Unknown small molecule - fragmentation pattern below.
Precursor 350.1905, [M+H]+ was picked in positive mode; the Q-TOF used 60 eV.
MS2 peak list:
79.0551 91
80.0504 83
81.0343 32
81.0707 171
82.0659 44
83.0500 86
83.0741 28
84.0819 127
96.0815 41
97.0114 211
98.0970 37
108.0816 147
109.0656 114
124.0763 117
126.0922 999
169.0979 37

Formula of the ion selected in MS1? C18H28N3O2S+. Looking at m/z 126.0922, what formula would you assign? C7H12NO+. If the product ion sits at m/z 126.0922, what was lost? C11H16N2OS. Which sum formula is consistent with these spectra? C18H27N3O2S. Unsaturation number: 7. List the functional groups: amide; urea; piperidine; thiophene. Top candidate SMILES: NC(=O)CC1CCCN(C(=O)NCC2(c3cccs3)CCCC2)C1.
